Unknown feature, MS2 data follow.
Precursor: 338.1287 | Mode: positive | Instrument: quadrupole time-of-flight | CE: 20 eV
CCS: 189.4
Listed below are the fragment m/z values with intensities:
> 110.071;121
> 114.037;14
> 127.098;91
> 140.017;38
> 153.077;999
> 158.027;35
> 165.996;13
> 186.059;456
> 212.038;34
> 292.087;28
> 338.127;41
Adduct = [M+H]+
Neutral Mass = 337.1209
Fragments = 186.059 C8H12NO2S+; 153.077 C6H9N4O+; 110.071 C5H8N3+
Formula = C14H19N5O3S
Rdbe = 8
Smiles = CCOC(=O)c1sc(NC(=O)NCCCc2nc[nH]n2)cc1C
